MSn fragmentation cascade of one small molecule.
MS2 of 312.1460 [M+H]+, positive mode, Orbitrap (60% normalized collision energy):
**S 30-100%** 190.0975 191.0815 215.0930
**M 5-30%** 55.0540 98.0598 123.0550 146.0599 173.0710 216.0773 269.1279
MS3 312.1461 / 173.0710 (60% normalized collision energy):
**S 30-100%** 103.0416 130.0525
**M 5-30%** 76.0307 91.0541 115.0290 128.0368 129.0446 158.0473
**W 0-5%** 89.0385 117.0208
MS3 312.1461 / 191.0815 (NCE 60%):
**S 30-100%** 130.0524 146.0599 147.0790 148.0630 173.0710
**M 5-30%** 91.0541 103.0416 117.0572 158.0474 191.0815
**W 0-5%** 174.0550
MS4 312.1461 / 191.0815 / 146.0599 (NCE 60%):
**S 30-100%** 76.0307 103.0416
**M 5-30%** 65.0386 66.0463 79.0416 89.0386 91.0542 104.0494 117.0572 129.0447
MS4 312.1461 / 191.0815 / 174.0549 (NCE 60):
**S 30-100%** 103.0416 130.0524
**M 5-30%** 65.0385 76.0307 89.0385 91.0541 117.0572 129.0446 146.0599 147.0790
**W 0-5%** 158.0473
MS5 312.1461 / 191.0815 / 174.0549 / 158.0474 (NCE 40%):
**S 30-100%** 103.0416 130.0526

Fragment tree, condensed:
C16H18N5O2+, minus C6H9N3O gives C10H9N2O+
Q: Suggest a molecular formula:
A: C16H17N5O2
Q: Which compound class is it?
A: Diazanaphthalenes / Benzodiazines
Q: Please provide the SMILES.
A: COc1ccc2c(C)nc(Nc3nc(=O)c(C)c(C)[nH]3)nc2c1
